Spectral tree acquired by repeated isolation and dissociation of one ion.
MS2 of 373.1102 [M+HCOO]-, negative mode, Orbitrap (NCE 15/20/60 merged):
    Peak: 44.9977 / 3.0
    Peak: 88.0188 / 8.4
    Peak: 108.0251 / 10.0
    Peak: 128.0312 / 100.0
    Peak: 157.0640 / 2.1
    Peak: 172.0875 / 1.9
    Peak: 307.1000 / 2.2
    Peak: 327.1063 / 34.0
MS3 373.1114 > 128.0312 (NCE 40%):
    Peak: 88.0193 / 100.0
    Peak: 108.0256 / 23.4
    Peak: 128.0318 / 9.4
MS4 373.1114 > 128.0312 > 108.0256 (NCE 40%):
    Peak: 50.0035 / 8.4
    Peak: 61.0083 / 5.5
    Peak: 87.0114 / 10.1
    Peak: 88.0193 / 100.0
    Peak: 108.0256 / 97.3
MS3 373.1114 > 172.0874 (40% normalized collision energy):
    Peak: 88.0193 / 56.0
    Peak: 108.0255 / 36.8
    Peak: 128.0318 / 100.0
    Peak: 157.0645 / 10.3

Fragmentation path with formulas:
C18H15F2N4O3- -(C12H11N3O3)-> C6H4F2N- -(FH)-> C6H3FN-
C18H15F2N4O3- -(C8H5F2NO3)-> C10H10N3-
1. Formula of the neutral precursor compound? C17H14F2N4O
2. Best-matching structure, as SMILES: Cn1ncc(NC(=O)Nc2ccc(F)cc2F)c1-c1ccccc1
